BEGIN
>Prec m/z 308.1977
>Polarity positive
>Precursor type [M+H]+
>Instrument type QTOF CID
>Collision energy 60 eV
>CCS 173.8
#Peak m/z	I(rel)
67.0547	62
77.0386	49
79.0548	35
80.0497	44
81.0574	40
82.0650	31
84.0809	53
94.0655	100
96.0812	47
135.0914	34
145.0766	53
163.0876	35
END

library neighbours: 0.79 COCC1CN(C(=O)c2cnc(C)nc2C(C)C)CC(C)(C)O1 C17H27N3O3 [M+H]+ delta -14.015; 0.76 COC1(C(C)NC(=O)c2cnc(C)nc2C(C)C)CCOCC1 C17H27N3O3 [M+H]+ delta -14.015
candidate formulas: C9H25N9OS (+0.5 ppm), C13H26FN3O4 (-1.0 ppm), C14H30NO4P (-2.7 ppm), C16H25N3O3 (+2.7 ppm), C14H27F2N3S (+3.4 ppm); 14 CHNOPSFCl formulas within 10 ppm
formula: C16H25N3O3
fragments: 145.0766 C9H9N2+; 94.0655 C6H8N+; 67.0547 C5H7+
diagnostic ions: 84.0809 = tetrahydropyridinium (piperidine type)
smiles: C1CCC(OCCO)CN1C(=O)c1cnc(C)nc1C(C)C
